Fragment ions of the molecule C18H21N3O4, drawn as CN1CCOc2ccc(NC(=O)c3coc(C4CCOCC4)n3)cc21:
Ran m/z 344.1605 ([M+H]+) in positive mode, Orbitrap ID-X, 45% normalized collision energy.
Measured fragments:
LARGE [above 30% of base peak]: 164.0943 [C9H12N2O+]
MEDIUM [5-30%]: 148.0756 [C9H10NO+]; 149.0709 [C8H9N2O+]; 150.0549 [C8H8NO2+]; 152.0705 [C8H10NO2+]; 163.0865 [C9H11N2O+]; 166.0861 [C9H12NO2+]; 191.0811 [C10H11N2O2+]; 198.0760; 232.1080 [C12H14N3O2+]; 329.1352 [C17H19N3O4+]
SMALL [below 5%]: 94.0650 [C6H8N+]; 96.0807 [C6H10N+]; 106.0650 [C7H8N+]; 122.0599 [C7H8NO+]; 124.0756 [C7H10NO+]; 134.0599 [C8H8NO+]; 162.0548 [C9H8NO2+]; 180.0656 [C9H10NO3+]; 326.1497 [C18H20N3O3+]
